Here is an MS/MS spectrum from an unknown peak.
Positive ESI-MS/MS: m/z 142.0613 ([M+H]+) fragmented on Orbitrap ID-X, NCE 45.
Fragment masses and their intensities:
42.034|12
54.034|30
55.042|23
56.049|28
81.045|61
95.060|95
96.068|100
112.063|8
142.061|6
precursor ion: C5H8N3O2+
formula: C5H7N3O2
class: Imidazoles
name: dimetridazole
smiles: Cc1ncc([N+](=O)[O-])n1C
